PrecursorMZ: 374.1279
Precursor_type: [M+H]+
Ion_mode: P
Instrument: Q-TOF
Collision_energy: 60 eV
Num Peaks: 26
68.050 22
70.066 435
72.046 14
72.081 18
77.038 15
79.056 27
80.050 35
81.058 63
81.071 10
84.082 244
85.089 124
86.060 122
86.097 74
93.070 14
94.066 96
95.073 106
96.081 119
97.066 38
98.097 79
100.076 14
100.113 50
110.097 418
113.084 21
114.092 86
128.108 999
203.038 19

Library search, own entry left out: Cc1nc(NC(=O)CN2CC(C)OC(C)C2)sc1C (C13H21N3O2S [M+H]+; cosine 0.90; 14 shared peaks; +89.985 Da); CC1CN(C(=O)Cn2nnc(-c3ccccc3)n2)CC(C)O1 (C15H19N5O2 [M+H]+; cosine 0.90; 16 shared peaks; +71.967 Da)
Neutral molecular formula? C19H20ClN3O3
Assign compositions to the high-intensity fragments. 128.108 C7H14NO+, 110.097 C7H12N+, 85.089 C5H11N+, 84.082 C5H10N+, 70.066 C4H8N+
Top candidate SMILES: Cc1cc(Cl)c2c(c1)c(=O)c(C#N)cn2CC(=O)N1CC(C)OC(C)C1
